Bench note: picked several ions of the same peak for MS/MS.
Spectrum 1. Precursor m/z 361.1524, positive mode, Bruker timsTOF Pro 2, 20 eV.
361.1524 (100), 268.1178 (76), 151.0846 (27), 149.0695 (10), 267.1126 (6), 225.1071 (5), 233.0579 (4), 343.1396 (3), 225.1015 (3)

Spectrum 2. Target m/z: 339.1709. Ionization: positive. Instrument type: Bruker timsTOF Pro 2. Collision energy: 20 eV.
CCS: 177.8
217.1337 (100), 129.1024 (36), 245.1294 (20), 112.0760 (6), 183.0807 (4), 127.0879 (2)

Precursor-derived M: 338.1632 from 361.1524 as [M+Na]+, 338.1636 from 339.1709 as [M+H]+.
1. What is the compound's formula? C20H22N2O3
2. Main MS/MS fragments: from the [M+Na]+ precursor, 268.1178 C14H17N2NaO2+, 267.1126 C16H15N2O2+, 233.0579 C14H10NaO2+, 151.0846 C6H12N2NaO+, 149.0695 C6H10N2NaO+
3. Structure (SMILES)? NC(=O)C1CCCN(C(=O)C(Oc2ccccc2)c2ccccc2)C1
